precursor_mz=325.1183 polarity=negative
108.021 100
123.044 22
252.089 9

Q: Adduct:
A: [M-H]-
Q: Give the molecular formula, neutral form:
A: C18H18N2O4
Q: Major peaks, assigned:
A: 252.089 C15H12N2O2-; 123.044 C7H7O2-; 108.021 C6H4O2-
Q: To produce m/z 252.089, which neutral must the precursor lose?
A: C3H5O2
Q: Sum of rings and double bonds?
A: 11
Q: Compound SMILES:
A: COc1ccccc1OCC(=O)Nc1ccc2c(c1)CC(=O)N2C
Q: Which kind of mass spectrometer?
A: Orbitrap ID-X
Q: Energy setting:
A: NCE 60%
